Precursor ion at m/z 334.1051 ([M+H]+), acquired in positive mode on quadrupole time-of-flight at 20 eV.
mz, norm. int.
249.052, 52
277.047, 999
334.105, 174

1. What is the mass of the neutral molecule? 333.0970
2. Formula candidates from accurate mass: C16H19N3OS2 (+2.6 ppm), C8H21ClN5O5P (+2.8 ppm), C12H19N3O6S (-4.9 ppm); 72 CHNOPSFCl formulas within 10 ppm
3. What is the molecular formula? C16H19N3OS2
4. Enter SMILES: c1nc(SC(C)C(=O)NC2CC2)c2c3c(sc2n1)CCCC3
5. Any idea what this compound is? N-cyclopropyl-2-{8-thia-4,6-diazatricyclo[7.4.0.0,2,7]trideca-1(9),2,4,6-tetraen-3-ylsulfanyl}propanamide
